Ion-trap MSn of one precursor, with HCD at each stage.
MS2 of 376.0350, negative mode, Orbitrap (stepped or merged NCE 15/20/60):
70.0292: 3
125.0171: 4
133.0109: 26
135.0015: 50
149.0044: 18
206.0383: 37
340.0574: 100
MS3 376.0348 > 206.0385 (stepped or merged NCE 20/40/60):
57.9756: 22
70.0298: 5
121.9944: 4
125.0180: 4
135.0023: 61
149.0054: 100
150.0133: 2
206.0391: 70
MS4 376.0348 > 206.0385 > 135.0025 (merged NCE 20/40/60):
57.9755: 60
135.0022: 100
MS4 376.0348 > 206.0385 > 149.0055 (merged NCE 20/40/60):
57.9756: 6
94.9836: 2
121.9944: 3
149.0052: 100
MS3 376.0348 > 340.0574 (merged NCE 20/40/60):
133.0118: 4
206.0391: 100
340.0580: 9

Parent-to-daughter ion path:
C17H15ClN3OS2- -(ClH)-> C17H14N3OS2-
adduct: [M+Cl]-
formula: C17H15N3OS2
smiles: CC(O)(CNc1nc2cnccc2s1)c1cc2ccccc2s1
